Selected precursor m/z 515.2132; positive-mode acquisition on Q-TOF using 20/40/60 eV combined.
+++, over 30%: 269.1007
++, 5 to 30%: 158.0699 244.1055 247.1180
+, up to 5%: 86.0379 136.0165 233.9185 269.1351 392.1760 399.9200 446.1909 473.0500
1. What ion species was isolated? [2M+Na]+
2. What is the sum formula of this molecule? C12H14N4O2
3. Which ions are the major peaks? 269.1007 C12H14N4NaO2+; 158.0699 C7H9N3Na+
4. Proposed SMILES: O=C(NCC#CCO)Nc1ccc(C2CC2)nn1
